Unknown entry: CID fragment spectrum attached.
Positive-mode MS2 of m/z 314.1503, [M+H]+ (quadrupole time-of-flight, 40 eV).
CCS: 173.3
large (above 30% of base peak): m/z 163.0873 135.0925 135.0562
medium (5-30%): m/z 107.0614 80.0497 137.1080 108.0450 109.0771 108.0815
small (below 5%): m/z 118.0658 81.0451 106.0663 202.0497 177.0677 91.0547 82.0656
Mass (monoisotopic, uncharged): 313.1426. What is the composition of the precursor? C17H20N3O3+. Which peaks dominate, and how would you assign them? 163.0873 C9H11N2O+, 137.1080 C8H13N2+, 135.0925 C8H11N2+, 135.0562 C7H7N2O+, 109.0771 C6H9N2+, 108.0450 C6H6NO+, 107.0614 C6H7N2+, 80.0497 C5H6N+. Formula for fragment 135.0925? C8H11N2+. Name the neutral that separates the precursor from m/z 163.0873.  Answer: C8H9NO2. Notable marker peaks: 91.0547 = benzyl/tropylium. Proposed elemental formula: C17H19N3O3. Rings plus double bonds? 10. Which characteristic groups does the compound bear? carboxylic acid; amide; benzene ring; pyrazole. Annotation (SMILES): CCn1cc(C(=O)Nc2ccc(CC(=O)O)cc2)c(C2CC2)n1.
